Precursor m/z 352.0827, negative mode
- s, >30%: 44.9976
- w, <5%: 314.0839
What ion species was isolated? [M+HCOO]-. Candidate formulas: C11H10F5N5 (-3.7 ppm), C13H22ClNOS2 (+4.4 ppm), C19H14FNS (+4.6 ppm); 26 CHNOPSFCl formulas within 5 ppm. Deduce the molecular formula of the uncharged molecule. C11H10F5N5. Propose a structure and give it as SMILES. FC1(F)CCN(c2ccc3nnc(C(F)(F)F)n3n2)CC1. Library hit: 4,4-difluoro-1-[3-(trifluoromethyl)-[1,2,4]triazolo[4,3-b]pyridazin-6-yl]piperidine. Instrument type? Orbitrap ID-X. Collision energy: stepped or merged NCE 15/20/60.
